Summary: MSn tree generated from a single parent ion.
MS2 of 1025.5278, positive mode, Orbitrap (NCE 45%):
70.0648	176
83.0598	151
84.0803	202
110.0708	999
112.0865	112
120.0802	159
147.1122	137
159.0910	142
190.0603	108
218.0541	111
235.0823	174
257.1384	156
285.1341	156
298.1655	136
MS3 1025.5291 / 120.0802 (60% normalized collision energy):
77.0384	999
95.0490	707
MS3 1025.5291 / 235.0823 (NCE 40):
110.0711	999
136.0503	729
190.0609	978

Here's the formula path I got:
C50H69N14O10+, minus C42H59N13O10 gives C8H10N+
Q: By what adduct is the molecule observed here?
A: [M+H]+
Q: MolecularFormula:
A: C50H68N14O10
Q: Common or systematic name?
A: Bremelanotide
Q: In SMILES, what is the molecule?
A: CCCCC(NC(C)=O)C(=O)NC1CC(=O)NCCCCC(C(=O)O)NC(=O)C(Cc2c[nH]c3ccccc23)NC(=O)C(CCCN=C(N)N)NC(=O)C(Cc2ccccc2)NC(=O)C(Cc2cnc[nH]2)NC1=O
